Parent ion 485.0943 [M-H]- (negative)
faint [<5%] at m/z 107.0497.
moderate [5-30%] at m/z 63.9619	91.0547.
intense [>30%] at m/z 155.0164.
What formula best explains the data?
C24H23ClN2O5S
Assigned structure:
Cc1ccc(S(=O)(=O)N(CC(=O)Nc2ccc3c(c2)OCCO3)Cc2ccc(Cl)cc2)cc1
Instrument:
Orbitrap ID-X
Energy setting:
NCE 15/20/60 merged
